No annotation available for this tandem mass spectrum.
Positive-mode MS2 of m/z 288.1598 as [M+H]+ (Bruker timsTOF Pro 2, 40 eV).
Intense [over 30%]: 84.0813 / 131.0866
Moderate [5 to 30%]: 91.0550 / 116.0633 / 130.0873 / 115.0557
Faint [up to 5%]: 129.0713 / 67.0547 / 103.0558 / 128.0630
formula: C17H21NO3
smiles: O=C(Cc1cccc(C2CC2)c1)NC1(C(=O)O)CCCC1
